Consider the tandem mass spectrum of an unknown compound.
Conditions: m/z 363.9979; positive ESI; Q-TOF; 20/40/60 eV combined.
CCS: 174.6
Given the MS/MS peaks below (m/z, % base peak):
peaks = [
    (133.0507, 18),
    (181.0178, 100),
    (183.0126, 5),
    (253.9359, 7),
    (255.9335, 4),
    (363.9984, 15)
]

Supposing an [M+Na]+ ion, M works out to 363.9979 - 22.9892 = 341.0087 Da.
Elemental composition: C14H16BrNO2S, +0.5 ppm, RDBE 7.
Interpreting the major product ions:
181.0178 C6H8NNaO2S+, loss of C8H8Br
133.0507 C6H8NNaO+, loss of C8H8BrOS
Compound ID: 2-{[(4-bromo-2-methylphenyl)methanesulfinyl]methyl}-4,5-dimethyl-1,3-oxazole; molecular formula C14H16BrNO2S; SMILES Cc1cc(Br)ccc1CS(=O)Cc1nc(C)c(C)o1
Isomers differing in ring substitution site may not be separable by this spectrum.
